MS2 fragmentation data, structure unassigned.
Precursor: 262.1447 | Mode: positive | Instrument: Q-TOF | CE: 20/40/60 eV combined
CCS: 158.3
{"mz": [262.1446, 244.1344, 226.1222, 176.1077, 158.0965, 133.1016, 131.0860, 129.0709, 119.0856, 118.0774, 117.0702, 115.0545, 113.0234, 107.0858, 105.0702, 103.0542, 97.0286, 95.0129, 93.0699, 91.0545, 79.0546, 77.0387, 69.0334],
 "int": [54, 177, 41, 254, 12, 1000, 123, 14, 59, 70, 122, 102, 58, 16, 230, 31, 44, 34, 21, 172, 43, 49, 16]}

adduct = [M+H]+
formula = C15H19NO3
smiles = c1(CCNC(=O)C2(C(=O)O)CC2)ccc(C)cc1C
